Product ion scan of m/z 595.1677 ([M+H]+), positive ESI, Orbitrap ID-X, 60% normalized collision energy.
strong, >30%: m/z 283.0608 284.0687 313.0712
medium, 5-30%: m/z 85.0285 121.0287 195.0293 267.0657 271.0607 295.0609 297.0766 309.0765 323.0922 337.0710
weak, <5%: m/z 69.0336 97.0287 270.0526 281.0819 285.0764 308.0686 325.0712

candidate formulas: C29H33ClFO8P (+3.1 ppm), C27H30O15 (+3.3 ppm), C31H29Cl2F5N2 (-4.0 ppm); 436 CHNOPSFCl formulas within 5 ppm
formula: C27H30O15
np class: Shikimates and Phenylpropanoids / Flavonoids
name: Vicenin 2
smiles: O=c1cc(-c2ccc(O)cc2)oc2c(C3OC(CO)C(O)C(O)C3O)c(O)c(C3OC(CO)C(O)C(O)C3O)c(O)c12
